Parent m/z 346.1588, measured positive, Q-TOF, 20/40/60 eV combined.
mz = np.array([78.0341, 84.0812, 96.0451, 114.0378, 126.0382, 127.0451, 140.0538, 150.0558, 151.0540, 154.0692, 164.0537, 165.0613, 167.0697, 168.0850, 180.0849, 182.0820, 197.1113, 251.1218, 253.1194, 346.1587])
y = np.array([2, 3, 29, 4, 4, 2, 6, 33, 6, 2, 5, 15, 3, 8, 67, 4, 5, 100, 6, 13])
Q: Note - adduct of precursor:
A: [M+H]+
Q: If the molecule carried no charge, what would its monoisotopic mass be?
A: 345.1511
Q: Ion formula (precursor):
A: C18H24N3O2S+
Q: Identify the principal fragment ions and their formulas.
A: 251.1218 C13H19N2OS+; 180.0849 C10H14NS+; 165.0613 C9H11NS+; 150.0558 C8H8NO2+; 96.0451 C5H6NO+
Q: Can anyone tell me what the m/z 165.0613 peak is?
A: C9H11NS+
Q: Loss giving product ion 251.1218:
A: C5H5NO
Q: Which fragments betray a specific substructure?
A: 84.0812 = tetrahydropyridinium (piperidine type)
Q: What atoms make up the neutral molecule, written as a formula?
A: C18H23N3O2S
Q: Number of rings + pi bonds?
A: 9
Q: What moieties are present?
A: amide, pyridine, piperidine, thiazole
Q: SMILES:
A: Cc1nc(C2CCCN(C(=O)CCn3ccccc3=O)C2)sc1C
